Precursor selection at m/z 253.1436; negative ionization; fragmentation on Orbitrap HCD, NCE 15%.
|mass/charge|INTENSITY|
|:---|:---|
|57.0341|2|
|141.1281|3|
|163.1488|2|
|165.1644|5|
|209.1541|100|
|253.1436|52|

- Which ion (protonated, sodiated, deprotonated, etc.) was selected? [M-H]-
- Which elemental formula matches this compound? C14H22O4
- Proposed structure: C1(C(=O)O)C(=C)C(=O)OC1CCCCCCCC
- What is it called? 3-Furancarboxylic acid, tetrahydro-4-methylene-2-octyl-5-oxo-, (2R,3S)-rel-
